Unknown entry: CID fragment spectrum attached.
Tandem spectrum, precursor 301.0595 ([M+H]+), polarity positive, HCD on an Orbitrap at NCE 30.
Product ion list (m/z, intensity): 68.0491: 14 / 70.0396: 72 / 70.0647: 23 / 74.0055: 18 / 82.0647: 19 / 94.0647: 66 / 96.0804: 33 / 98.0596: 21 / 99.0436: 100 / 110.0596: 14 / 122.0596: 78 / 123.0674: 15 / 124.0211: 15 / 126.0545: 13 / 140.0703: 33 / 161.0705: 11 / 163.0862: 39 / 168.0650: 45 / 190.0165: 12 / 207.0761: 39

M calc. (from [M+H]+): 301.0595 - 1.0073 = 300.0522 Da
Formula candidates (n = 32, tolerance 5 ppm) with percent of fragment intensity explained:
C8H14F2N4O2S2 -1.3 ppm, 93%
C10H12N4O5S -2.1 ppm, 100%
C9H10FN6O3P -4.6 ppm, 95%
Since C10H12N4O5S explains more fragment intensity than any rival, it was chosen (-2.1 ppm, RDBE 7).
Annotated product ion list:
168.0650 C8H10NO3+, loss of C2H3N3O2S
140.0703 C7H10NO2+, loss of C3H3N3O3S
122.0596 C7H8NO+, loss of C3H5N3O4S
110.0596 C6H8NO+, loss of C4H5N3O4S
99.0436 C5H7O2+, loss of C5H6N4O3S
70.0396 C2H4N3+, loss of C8H9NO5S
68.0491 C4H6N+, loss of C6H7N3O5S
Matched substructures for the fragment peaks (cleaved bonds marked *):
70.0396 *n1ccnn1
Compound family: Amino acids, peptides, and analogues
Solution: Tazobactam (C10H12N4O5S), SMILES CC1(Cn2ccnn2)C(C(=O)O)N2C(=O)CC2S1(=O)=O.
